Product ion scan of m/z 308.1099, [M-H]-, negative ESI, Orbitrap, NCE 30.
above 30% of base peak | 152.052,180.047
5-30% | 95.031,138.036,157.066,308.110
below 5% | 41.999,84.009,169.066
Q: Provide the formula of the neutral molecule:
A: C19H16FNO2
Q: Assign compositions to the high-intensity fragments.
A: 180.047 C9H7FNO2-, 157.066 C11H9O-, 152.052 C8H7FNO-, 138.036 C7H5FNO-, 95.031 C6H4F-
Q: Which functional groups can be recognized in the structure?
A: amide, alcohol, benzene ring, aryl fluoride
Q: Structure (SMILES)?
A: O=C(NCC(O)c1cccc2ccccc12)c1cccc(F)c1
